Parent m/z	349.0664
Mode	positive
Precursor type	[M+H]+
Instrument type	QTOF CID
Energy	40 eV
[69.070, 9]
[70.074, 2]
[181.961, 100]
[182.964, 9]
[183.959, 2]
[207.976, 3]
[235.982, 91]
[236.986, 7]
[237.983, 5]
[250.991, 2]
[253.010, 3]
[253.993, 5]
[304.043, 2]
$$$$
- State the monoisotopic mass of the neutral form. 348.0586
- Formula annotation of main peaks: 253.010 C9H10BrN4+, 235.982 C9H7BrN3+, 69.070 C5H9+
- Anyone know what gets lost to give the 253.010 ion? C6H8O
- Formula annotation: C15H17BrN4O
- Which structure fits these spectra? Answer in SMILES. CC1(C(=O)NCc2nc(-c3ccc(Br)cc3)n[nH]2)CCC1
